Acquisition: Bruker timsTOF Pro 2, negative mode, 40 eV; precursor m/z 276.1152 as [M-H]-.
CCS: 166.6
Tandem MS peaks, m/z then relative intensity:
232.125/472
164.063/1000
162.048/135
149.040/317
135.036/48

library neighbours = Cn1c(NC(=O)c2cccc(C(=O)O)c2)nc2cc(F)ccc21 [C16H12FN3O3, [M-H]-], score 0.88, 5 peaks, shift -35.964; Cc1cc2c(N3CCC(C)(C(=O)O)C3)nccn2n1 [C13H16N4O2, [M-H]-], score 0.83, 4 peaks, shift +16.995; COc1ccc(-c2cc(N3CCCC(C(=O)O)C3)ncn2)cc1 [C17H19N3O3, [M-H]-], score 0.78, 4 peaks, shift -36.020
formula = C14H16FN3O2
smiles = Cn1c(N2CCCC(C(=O)O)C2)nc2c(F)cccc21
